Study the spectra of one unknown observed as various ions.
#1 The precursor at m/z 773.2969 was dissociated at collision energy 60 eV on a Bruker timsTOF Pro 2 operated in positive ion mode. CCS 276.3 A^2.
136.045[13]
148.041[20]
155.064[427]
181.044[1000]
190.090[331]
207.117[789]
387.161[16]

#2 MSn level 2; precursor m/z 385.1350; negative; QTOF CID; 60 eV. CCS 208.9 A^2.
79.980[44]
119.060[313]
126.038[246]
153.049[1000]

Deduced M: 386.1448 from 773.2969 as [2M+H]+, 386.1423 from 385.1350 as [M-H]-.
Molecular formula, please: C16H26N4O3S2
Annotate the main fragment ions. from the [M-H]- precursor, 153.049 C7H9N2S-; 126.038 C6H8NS-; 79.980 H2NO2S-
Give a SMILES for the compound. CCCS(=O)(=O)N1CCC(NC(=O)Nc2nc3c(s2)CCCC3)CC1
Assigned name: 1-[1-(propane-1-sulfonyl)piperidin-4-yl]-3-(4,5,6,7-tetrahydro-1,3-benzothiazol-2-yl)urea
